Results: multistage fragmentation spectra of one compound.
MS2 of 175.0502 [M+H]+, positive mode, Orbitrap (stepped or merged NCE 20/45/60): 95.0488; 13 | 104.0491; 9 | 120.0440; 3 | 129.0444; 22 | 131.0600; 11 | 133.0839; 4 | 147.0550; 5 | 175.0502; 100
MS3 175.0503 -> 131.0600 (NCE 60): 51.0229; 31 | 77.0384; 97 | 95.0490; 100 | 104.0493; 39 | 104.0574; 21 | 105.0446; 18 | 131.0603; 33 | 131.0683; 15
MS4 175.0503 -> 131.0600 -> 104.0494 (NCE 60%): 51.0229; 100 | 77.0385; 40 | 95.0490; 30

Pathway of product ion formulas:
C9H7N2O2+ -(CO2)-> C8H7N2+ -(CHN)-> C7H6N+
Formula: C9H6N2O2
Name: Quinoxaline-6-carboxylic acid
Smiles: O=C(O)c1ccc2nccnc2c1
